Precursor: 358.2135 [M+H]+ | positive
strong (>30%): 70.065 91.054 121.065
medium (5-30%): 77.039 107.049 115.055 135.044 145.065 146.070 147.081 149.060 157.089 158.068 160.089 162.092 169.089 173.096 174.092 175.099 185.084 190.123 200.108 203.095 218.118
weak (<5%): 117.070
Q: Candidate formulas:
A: C20H27N3O3 (+2.7 ppm), C15H33FNO5P (-5.1 ppm), C17H28F5NO (-8.1 ppm); 41 CHNOPSFCl formulas within 10 ppm
Q: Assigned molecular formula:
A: C20H27N3O3
Q: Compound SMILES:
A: COc1cccc(CC2CCCN2C(=O)NC2CCN(C3CC3)C2=O)c1
Q: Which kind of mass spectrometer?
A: Bruker timsTOF Pro 2
Q: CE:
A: 60 eV
Q: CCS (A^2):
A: 179.8
